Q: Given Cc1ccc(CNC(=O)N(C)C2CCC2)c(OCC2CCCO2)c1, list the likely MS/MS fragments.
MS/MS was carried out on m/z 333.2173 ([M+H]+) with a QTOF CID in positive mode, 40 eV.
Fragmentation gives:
strong (>30%): 133.102 [C10H13+] 135.081 [C9H11O+] 161.097 [C11H13O+]
medium (5-30%): 105.070 [C8H9+] 121.065 [C8H9O+] 123.081 [C8H11O+] 146.073 [C10H10O+] 159.081 [C11H11O+]
Collision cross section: 180.8
